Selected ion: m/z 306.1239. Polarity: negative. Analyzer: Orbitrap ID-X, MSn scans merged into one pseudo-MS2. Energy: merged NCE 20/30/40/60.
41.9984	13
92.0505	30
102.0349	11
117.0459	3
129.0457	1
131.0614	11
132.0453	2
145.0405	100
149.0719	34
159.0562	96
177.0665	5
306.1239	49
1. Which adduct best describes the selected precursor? [M-H]-
2. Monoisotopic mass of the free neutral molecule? 307.1321
3. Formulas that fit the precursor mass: C11H14FN9O (+2.1 ppm), C18H17N3O2 (-2.9 ppm), C10H19ClFN7O (-3.9 ppm); 15 CHNOPSFCl formulas within 5 ppm
4. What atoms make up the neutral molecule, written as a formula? C18H17N3O2
5. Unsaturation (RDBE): 12
6. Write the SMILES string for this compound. Cc1cc(C)cc(NC(=O)Cn2cnc3ccccc3c2=O)c1
